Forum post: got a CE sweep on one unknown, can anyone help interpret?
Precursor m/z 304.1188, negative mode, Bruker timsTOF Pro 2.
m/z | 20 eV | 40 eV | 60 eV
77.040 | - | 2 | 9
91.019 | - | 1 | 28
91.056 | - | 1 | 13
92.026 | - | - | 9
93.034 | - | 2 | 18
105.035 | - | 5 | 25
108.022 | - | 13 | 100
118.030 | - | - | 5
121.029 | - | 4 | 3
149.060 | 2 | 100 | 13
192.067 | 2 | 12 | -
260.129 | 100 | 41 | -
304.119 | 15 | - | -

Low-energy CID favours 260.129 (C15H18NO3-), whereas high-energy CID favours 108.022 (C6H4O2-).
Which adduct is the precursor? [M-H]-
What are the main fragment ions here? 260.129 C15H18NO3-; 192.067 C10H10NO3-; 149.060 C9H9O2-; 108.022 C6H4O2-; 105.035 C7H5O-; 93.034 C6H5O-; 91.056 C7H7-; 91.019 C6H3O-
Molecular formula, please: C16H19NO5
Connectivity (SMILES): O=C(O)CC1CCCN1C(=O)c1ccc2c(c1)OCCCO2
Compound: 2-[1-(3,4-dihydro-2H-1,5-benzodioxepine-7-carbonyl)pyrrolidin-2-yl]acetic acid
